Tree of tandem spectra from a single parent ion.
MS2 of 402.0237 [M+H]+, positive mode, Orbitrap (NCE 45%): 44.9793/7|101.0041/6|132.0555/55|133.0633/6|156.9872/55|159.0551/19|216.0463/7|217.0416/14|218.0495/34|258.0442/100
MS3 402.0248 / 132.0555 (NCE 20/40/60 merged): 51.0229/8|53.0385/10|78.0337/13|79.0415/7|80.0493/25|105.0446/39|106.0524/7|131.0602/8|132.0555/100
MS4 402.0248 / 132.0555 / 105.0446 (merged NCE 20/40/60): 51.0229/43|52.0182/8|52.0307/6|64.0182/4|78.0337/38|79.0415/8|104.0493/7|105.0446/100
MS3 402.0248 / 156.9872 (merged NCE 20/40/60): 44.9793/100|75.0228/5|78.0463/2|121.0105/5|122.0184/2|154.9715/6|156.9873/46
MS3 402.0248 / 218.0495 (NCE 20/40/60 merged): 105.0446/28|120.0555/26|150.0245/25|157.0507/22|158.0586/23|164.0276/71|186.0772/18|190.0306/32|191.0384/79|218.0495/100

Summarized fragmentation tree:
C17H13ClN5OS2+, minus C10H7N5OS gives C7H6ClS+
C17H13ClN5OS2+, minus C8H5ClOS gives C9H8N5S+
Formula	C17H12ClN5OS2
Smiles	O=C(CSc1ccc(Cl)cc1)Nc1ccc(-c2nn3cnnc3s2)cc1
